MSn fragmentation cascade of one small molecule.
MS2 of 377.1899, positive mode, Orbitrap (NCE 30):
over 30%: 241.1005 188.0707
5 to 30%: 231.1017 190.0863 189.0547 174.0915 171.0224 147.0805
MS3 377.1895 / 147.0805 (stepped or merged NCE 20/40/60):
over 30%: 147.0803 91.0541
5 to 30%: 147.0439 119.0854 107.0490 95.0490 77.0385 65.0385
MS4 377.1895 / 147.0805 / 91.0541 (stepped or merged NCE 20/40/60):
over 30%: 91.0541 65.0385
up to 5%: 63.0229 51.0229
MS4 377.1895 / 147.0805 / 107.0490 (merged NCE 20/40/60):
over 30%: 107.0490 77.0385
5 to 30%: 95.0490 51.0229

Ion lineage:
C20H29N2O3S+, minus C10H18N2O2S gives C10H11O+, minus C3H4O gives C7H7+
C20H29N2O3S+, minus C10H18N2O2S gives C10H11O+, minus C3H4 gives C7H7O+
1. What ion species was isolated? [M+H]+
2. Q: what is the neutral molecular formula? C20H28N2O3S
3. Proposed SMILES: CCCCCOC(=O)C1=C(C)NC(=S)NC1c1ccccc1OCCC
